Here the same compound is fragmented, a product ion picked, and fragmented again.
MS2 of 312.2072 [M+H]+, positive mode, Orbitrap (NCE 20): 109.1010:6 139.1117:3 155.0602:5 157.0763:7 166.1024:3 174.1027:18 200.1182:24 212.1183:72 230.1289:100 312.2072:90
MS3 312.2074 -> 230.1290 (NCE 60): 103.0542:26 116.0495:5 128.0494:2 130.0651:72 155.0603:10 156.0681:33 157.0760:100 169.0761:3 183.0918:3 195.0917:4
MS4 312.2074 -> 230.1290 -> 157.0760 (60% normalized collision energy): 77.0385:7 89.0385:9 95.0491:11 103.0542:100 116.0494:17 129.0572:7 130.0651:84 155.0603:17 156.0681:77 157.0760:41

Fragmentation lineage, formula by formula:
C19H26N3O+ -(C6H10)-> C13H16N3O+ -(C3H7NO)-> C10H9N2+
Question: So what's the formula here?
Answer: C19H25N3O
Question: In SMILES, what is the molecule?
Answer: c1ccc(-n2ccnc2)c(CNC2CCOC3(CCCC3)C2)c1
